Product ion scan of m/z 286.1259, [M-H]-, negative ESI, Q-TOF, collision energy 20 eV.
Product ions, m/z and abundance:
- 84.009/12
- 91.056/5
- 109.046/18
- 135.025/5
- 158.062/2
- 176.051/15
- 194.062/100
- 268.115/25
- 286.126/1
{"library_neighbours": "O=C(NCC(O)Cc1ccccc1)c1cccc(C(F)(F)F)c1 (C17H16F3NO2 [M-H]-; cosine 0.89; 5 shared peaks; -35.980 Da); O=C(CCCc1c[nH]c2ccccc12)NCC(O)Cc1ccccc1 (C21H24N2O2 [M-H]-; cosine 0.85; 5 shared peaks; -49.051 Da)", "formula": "C17H18FNO2", "fragments": "268.115 C17H15FNO-, 194.062 C10H9FNO2-, 135.025 C8H4FO-, 109.046 C7H6F-, 91.056 C7H7-, 84.009 C3H2NO2-", "smiles": "O=C(Cc1ccc(F)cc1)NCC(O)Cc1ccccc1"}
